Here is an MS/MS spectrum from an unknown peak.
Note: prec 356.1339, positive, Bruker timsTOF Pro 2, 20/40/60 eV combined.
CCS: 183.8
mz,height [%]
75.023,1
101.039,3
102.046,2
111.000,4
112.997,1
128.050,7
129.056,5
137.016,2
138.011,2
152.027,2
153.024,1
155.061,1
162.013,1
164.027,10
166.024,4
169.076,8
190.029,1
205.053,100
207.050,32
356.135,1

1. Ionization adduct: [M+H]+
2. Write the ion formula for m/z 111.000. C6H4Cl+
3. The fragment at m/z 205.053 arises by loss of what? C6H11F2NO
4. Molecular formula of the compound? C17H20ClF2N3O
5. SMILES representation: Cc1nn(-c2ccccc2Cl)cc1CN1CCC(O)(C(F)F)CC1
